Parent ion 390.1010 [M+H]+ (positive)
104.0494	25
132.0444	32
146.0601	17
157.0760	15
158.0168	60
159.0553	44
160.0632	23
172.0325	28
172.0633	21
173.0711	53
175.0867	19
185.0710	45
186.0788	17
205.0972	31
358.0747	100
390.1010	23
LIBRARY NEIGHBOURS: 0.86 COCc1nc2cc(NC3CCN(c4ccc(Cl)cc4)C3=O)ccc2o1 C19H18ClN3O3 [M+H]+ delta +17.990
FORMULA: C19H17ClFN3O3
SMILES: Clc1cc(N2CCC(Nc3ccc4oc(COC)nc4c3)C2=O)ccc1F
INSTRUMENT: Orbitrap ID-X, MSn scans merged into one pseudo-MS2
COLLISION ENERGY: merged NCE 20/30/40/60
